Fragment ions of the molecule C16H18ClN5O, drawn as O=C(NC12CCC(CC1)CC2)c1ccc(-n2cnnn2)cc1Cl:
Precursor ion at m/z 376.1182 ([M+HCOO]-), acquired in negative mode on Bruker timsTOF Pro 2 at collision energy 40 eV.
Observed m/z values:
```text
115.0295: 0.491
151.0069: 0.840
179.0134: 1.000 "C7H4ClN4-"
239.1192: 0.073
266.1296: 0.074
302.1076: 0.783
330.1130: 0.118 "C16H17ClN5O-"
```
CCS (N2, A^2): 186.5
